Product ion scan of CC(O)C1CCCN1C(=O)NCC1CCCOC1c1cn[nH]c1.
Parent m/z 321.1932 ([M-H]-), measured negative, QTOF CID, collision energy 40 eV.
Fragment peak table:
strong (>30%): 151.088
medium (5-30%): 133.077 106.054
weak (<5%): 121.077
Collision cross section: 177.8
